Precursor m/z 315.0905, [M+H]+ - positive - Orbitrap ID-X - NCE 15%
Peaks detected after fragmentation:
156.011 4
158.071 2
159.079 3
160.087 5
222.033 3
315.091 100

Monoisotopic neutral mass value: 314.0837
Which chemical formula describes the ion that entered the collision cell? C15H15N4O2S+
Deduce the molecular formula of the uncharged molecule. C15H14N4O2S
Degrees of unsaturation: 11
Which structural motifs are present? aniline nitrogen, sulfonamide, benzene ring, pyrazole
Compound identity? sulfaphenazole
Top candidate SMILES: Nc1ccc(S(=O)(=O)Nc2ccnn2-c2ccccc2)cc1
